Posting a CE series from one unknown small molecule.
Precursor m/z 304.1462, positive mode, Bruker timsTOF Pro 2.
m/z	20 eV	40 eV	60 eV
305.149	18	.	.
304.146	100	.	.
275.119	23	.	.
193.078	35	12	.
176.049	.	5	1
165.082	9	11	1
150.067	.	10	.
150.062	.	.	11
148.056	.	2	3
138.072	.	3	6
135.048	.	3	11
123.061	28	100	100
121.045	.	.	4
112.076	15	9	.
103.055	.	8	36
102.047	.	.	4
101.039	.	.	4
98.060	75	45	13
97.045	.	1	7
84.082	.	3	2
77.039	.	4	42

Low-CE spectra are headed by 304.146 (C16H19FN3O2+); high-CE spectra are headed by 123.061 (C8H8F+).
Q: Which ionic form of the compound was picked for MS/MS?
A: [M+H]+
Q: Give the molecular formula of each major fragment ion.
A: 275.119 C15H16FN2O2+, 193.078 C10H10FN2O+, 165.082 C9H10FN2+, 123.061 C8H8F+, 112.076 C6H10NO+, 103.055 C8H7+, 98.060 C5H8NO+, 77.039 C6H5+
Q: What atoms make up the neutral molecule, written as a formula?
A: C16H18FN3O2
Q: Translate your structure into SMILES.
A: Cc1cccc(Cc2noc(C3(C)CCC(=O)NC3)n2)c1F
Q: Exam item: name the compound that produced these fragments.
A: 5-{3-[(2-fluoro-3-methylphenyl)methyl]-1,2,4-oxadiazol-5-yl}-5-methylpiperidin-2-one
